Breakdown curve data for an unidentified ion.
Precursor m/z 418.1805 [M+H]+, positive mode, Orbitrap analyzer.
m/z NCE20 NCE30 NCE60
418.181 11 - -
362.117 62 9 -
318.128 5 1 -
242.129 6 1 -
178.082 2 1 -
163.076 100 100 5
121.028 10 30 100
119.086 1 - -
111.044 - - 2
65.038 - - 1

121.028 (C7H5O2+) becomes the base peak at high energy, while 163.076 (C10H11O2+) holds that role at low energy.
Q: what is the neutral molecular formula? C21H27N3O4S. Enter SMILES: c1cc(C(=O)Nc2nc3c(s2)CN(C(=O)OC(C)(C)C)CC3)ccc1OC(C)C. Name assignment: autogramin-2.
